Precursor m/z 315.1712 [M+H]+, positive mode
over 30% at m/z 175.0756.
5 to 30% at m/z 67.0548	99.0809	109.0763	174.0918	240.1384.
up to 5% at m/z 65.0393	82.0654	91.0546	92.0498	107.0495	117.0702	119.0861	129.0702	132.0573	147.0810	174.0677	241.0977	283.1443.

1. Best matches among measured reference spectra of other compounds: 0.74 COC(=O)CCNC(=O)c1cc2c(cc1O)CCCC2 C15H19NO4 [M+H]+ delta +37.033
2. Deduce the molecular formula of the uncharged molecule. C18H22N2O3
3. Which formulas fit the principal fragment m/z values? 109.0763 C6H9N2+, 99.0809 C6H11O+, 67.0548 C5H7+
4. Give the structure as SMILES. COC1(c2noc(-c3cc4c(cc3O)CCCC4)n2)CCCC1
5. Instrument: Bruker timsTOF Pro 2
6. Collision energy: 40 eV
7. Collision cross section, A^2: 178.5
